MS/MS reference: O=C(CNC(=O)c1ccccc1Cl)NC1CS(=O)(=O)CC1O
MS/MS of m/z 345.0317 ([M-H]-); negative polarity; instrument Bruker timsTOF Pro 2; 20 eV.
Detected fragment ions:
78.9865:13[CH3O2S-] 98.0248:3[C4H4NO2-] 211.0277:6[C9H8ClN2O2-] 237.0435:2[C11H10ClN2O2-] 247.0274:3[C12H8ClN2O2-] 265.0383:100[C12H10ClN2O3-] 345.0320:8[C13H14ClN2O5S-]
CCS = 178.7
